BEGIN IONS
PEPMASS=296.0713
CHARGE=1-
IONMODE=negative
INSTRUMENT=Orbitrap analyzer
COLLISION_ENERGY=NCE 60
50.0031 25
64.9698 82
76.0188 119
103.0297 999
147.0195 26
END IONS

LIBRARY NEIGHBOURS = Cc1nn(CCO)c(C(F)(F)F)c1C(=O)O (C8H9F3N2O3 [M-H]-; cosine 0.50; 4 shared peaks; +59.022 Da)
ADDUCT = [M-H]-
NEUTRAL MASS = 297.0783
CANDIDATE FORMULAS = C12H15N3O4S (+0.8 ppm), C20H11NO2 (-1.4 ppm), C12H13ClFN5O (-2.3 ppm), C7H16ClN7O2S (+3.7 ppm); 22 CHNOPSFCl formulas within 5 ppm
FORMULA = C12H15N3O4S
PRECURSOR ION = C12H14N3O4S-
FRAGMENTS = 103.0297 C6H3N2-; 76.0188 C5H2N-; 64.9698 HO2S-
SMILES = CC(C)CN(CC(=O)O)S(=O)(=O)c1cncc(C#N)c1
